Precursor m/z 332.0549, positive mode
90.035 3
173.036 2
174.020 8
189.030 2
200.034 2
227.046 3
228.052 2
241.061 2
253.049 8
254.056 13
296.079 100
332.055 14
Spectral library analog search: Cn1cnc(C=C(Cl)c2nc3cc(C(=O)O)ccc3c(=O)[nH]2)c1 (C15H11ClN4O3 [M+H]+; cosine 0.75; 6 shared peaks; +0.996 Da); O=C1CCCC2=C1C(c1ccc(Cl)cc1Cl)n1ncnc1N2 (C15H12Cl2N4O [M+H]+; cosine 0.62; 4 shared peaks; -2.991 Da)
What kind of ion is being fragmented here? [M+H]+
State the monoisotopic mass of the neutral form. 331.0472
Molecular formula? C14H10ClN5O3
Main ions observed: 296.079 C14H10N5O3+; 174.020 C9H4NO3+
What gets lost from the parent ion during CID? ClH (hydrogen chloride) to 296.079
Which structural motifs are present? carboxylic acid; benzene ring; pyrimidine
Which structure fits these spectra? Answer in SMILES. Cn1nncc1C=C(Cl)c1nc2cc(C(=O)O)ccc2c(=O)[nH]1
Instrument: Bruker timsTOF Pro 2
Collision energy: 20/40/60 eV combined
Collision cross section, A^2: 183.8
